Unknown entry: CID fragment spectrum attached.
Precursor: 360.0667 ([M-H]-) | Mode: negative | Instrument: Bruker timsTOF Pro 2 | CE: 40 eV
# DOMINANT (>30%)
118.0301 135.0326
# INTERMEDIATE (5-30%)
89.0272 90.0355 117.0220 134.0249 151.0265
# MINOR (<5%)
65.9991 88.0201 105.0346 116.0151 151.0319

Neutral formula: C16H15N3O5S. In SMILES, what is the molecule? Cc1ccc(S(=O)(=O)N2c3ccccc3CC2C(N)=O)cc1[N+](=O)[O-]. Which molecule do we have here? (2S)-1-(4-methyl-3-nitrobenzenesulfonyl)-2,3-dihydro-1H-indole-2-carboxamide.
